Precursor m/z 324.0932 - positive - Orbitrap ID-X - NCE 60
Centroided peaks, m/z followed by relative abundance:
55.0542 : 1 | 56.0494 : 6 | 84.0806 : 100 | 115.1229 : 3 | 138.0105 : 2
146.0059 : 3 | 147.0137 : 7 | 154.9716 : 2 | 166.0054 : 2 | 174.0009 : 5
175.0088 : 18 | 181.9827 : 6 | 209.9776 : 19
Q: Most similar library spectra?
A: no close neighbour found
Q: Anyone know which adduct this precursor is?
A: [M+H]+
Q: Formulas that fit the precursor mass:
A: C15H18ClN3OS (0.0 ppm), C8H17F3N3O5P (+0.4 ppm), C10H21ClF2NO4P (-1.7 ppm), C12H16ClF2N3O3 (+3.4 ppm), C8H15ClFN9S (+4.8 ppm); 32 CHNOPSFCl formulas within 5 ppm
Q: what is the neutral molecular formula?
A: C15H18ClN3OS
Q: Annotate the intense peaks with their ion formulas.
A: 209.9776 C9H5ClNOS+; 181.9827 C8H5ClNS+; 174.0009 C9H4NOS+; 147.0137 C8H5NS+; 146.0059 C8H4NS+; 84.0806 C5H10N+; 56.0494 C3H6N+
Q: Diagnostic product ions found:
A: 84.0806 = tetrahydropyridinium (piperidine type)
Q: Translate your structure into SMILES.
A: s1c(Cl)ccc1-c1c[nH]cc1C(=O)N1CCCC(NC)C1
